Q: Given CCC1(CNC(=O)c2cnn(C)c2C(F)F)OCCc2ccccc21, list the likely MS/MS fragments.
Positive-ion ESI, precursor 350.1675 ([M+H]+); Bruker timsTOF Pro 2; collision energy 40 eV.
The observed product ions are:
mzs = [115.055, 117.070, 128.062, 129.070, 131.086, 133.065, 136.051, 142.078, 145.089, 156.057, 157.101, 159.037, 175.112, 176.063];
intensities = [4, 3, 5, 40, 3, 3, 15, 12, 2, 13, 15, 100, 2, 2];
CCS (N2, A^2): 175.6
